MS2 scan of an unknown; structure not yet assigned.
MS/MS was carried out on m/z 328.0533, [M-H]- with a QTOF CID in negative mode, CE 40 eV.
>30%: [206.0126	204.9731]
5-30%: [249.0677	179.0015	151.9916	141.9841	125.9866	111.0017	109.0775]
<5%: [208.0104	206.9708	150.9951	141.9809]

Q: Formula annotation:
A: C13H16ClN3O3S
Q: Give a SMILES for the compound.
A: COc1ccc(S(=O)(=O)Nc2ccn(C(C)C)n2)cc1Cl
